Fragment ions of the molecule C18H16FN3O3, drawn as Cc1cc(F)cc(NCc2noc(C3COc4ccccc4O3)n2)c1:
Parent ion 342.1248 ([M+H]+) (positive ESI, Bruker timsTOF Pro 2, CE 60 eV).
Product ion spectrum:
77.0393(13.9);83.0296(14.5);91.0549(8.9);107.0500(7.7);109.0455(100.0) <C7H6F+>;116.0500(5.5) <C8H6N+>;133.0767(5.3);135.0455(23.3);136.0556(33.5) <C8H7FN+>;137.0530(20.2);138.0725(98.2) <C8H9FN+>;143.0609(6.8);147.0362(5.5);148.0448(9.5);151.0677(32.0);160.0880(11.5);161.0521(5.1);163.0676(37.8);164.0647(54.0) <C8H7FN3+>;178.0784(10.4) <C9H9FN3+>
